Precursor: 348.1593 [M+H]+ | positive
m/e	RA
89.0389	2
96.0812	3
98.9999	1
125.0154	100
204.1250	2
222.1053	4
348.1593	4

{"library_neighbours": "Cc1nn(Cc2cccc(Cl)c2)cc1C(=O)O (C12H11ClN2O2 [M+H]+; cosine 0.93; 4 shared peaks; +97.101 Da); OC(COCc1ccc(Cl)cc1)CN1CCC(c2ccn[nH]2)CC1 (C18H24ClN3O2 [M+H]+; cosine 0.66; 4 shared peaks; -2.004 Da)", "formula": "C17H22ClN5O", "fragments": "222.1053 C13H17ClN+; 125.0154 C7H6Cl+", "diagnostic_ions": "125.0154 = chlorobenzyl", "smiles": "O=C(Cn1cncn1)NCC1CCN(Cc2ccccc2Cl)CC1", "instrument": "Bruker timsTOF Pro 2", "collision_energy": "40 eV", "ccs": "180.4"}
